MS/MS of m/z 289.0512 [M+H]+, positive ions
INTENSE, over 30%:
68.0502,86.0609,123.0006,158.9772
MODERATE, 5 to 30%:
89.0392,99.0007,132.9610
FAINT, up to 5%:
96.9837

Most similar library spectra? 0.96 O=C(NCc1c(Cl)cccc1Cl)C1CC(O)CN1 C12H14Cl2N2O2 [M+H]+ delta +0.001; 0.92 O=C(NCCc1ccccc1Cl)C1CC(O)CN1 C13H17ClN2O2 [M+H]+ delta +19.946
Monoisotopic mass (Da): 288.0432
Possible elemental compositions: C15H9FO5 (+1.8 ppm), C12H14Cl2N2O2 (+2.4 ppm), C18H8O4 (+5.8 ppm), C15H12O4S (-5.9 ppm); 53 CHNOPSFCl formulas within 10 ppm
What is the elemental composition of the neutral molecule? C12H14Cl2N2O2
Candidate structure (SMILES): O=C(NCc1ccc(Cl)cc1Cl)C1CC(O)CN1
Instrument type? Bruker timsTOF Pro 2
Energy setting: 60 eV
CCS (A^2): 168.0
